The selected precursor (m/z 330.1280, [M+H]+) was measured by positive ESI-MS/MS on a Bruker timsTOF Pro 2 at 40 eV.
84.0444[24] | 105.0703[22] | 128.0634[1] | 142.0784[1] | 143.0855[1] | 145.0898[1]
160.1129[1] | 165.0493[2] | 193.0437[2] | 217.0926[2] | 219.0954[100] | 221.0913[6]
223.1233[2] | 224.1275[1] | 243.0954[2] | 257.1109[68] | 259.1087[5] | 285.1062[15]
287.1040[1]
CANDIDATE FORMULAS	C17H19N3O2S (+2.8 ppm), C10H19F3N5O2P (-6.4 ppm), C17H16FN3O3 (+9.6 ppm); 53 CHNOPSFCl formulas within 10 ppm
FORMULA	C17H19N3O2S
FRAGMENTS	285.1062 C16H17N2OS+, 257.1109 C15H17N2S+, 219.0954 C12H15N2S+, 105.0703 C8H9+, 84.0444 C4H6NO+
SMILES	Cc1ccc(Cc2sc(NC(=O)C3CCC(=O)N3)nc2C)cc1
NAME	(2R)-N-{4-methyl-5-[(4-methylphenyl)methyl]-1,3-thiazol-2-yl}-5-oxopyrrolidine-2-carboxamide
